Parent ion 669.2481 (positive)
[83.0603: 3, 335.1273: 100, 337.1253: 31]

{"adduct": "[2M+H]+", "formula": "C16H19ClN4O2", "fragments": "335.1273 C16H20ClN4O2+; 83.0603 C4H7N2+", "smiles": "Cn1cc(CNC(=O)NC2CCCOc3cc(Cl)ccc32)cn1", "instrument": "Bruker timsTOF Pro 2", "collision_energy": "20 eV", "ccs": "238.8"}
